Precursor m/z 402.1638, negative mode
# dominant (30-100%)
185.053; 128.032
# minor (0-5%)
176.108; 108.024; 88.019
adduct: [M-H]-
candidate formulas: C21H23F2N3O3 (+0.8 ppm), C15H33NO7S2 (+3.1 ppm), C20H28ClF2NO3 (-3.7 ppm); 109 CHNOPSFCl formulas within 10 ppm
formula: C21H23F2N3O3
smiles: CC(C)(C)c1ccc(C(=O)NCC(=O)NCC(=O)Nc2ccc(F)c(F)c2)cc1
instrument: Bruker timsTOF Pro 2
collision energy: 60 eV
ccs: 201.9
